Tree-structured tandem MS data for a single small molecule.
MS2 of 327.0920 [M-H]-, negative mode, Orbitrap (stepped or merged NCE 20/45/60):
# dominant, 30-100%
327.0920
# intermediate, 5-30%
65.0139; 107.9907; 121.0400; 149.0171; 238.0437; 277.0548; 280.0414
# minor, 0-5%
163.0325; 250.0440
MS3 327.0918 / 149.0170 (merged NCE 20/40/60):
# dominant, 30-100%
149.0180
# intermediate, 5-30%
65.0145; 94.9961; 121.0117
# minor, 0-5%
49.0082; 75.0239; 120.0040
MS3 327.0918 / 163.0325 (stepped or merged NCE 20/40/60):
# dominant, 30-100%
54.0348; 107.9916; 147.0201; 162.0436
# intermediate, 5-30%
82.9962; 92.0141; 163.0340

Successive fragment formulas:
C16H15N4O2S-, minus C9H10N2O2 gives C7H5N2S-
Best-fit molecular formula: C16H16N4O2S
Proposed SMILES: COc1ncccc1CN(C)C(=O)c1cc(-c2cccs2)[nH]n1
Title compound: N-[(2-METHOXYPYRIDIN-3-YL)METHYL]-N-METHYL-3-(THIOPHEN-2-YL)-1H-PYRAZOLE-5-CARBOXAMIDE
